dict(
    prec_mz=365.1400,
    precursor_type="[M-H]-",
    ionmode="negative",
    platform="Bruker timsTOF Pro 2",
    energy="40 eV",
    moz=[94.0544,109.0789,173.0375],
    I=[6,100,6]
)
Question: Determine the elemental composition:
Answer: C15H22N6O3S
Question: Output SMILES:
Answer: CC(C)c1nc(S(=O)(=O)NC2CCCN(c3ccnn3C)C2=O)c[nH]1
